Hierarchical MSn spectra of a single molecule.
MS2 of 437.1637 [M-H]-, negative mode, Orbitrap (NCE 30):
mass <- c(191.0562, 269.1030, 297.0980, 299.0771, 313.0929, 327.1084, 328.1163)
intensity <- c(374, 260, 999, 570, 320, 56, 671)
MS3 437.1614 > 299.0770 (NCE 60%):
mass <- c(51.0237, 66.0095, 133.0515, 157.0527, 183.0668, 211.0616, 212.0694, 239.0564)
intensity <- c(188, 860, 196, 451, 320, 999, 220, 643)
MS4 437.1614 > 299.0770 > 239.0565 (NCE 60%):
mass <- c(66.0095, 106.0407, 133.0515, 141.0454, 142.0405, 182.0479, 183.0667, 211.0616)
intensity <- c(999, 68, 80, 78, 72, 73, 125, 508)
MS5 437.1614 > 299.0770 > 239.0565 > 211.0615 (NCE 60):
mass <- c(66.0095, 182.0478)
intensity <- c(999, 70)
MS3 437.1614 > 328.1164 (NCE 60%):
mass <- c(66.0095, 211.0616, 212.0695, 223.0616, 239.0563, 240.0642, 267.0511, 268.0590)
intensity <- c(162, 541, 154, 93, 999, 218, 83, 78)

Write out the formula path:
C23H22FN4O4- -(C9H11F)-> C14H11N4O4- -(C2H4O2)-> C12H7N4O2- -(CO)-> C11H7N4O-
Q: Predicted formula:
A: C23H23FN4O4
Q: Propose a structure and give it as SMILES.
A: CCOc1cc(C2C(C(=O)OC)=C(C)Nc3ncnn32)ccc1OCc1ccccc1F
